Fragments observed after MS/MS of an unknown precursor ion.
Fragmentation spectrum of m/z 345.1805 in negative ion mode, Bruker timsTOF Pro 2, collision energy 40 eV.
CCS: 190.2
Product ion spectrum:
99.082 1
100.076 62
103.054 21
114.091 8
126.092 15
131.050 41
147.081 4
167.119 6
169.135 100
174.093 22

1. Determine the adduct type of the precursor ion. [M-H]-
2. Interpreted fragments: 169.135 C9H17N2O-; 131.050 C9H7O-; 100.076 C5H10NO-
3. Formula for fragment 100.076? C5H10NO-
4. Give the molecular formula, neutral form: C19H26N2O4
5. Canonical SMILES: CC(C)(C)C(=O)N1CCN(C(=O)CCc2ccccc2C(=O)O)CC1
